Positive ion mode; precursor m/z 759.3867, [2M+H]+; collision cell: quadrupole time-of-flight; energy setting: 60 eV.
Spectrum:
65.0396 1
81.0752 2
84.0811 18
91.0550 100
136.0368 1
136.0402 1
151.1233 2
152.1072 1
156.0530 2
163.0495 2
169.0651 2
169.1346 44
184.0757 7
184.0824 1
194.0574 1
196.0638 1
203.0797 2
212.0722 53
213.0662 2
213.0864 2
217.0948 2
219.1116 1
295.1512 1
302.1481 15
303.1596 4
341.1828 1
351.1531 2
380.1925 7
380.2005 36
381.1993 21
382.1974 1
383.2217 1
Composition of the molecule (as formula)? C22H25N3O3. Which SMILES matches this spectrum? O=C(c1ccnc(OCc2ccccc2)c1)N1CCCC(N2CCCC2=O)C1.
